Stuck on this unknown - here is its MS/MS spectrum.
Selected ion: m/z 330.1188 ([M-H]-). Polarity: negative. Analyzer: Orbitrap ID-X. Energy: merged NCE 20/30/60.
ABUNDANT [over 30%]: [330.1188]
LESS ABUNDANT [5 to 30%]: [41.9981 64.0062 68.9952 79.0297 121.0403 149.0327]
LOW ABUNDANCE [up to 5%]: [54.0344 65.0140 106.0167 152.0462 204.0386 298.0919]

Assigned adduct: [M-H]-. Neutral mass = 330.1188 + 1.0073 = 331.1261 Da.
Candidate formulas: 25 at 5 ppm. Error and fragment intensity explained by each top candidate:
C13H16F3N5O2 +1.4 ppm, 100%
C10H17F4N5O3 -2.0 ppm, 85%
C11H21F3N3O3P -3.6 ppm, 80%
best_formula=C13H16F3N5O2 ppm_error=+1.4 rdbe=7
Here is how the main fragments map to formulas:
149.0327 C5H4F3N2-, loss of C8H11N3O2
121.0403 C6H5N2O-, loss of C7H10F3N3O
79.0297 C4H3N2-, loss of C9H12F3N3O2
68.9952 CF3-, loss of C12H15N5O2
64.0062 C3N2-, loss of C10H15F3N3O2
41.9981 CNO-, loss of C12H15F3N4O; cyanate
Fragment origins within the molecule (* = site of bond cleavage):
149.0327 *c1cc(C(F)(F)F)nn1C
121.0403 *C(=O)C(*)c1cnn(C)c1
79.0297 *c1cnn(C)c1
68.9952 *C(F)(F)F
Final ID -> COC(C(=O)NCc1cc(C(F)(F)F)nn1C)c1cnn(C)c1 | C13H16F3N5O2
Can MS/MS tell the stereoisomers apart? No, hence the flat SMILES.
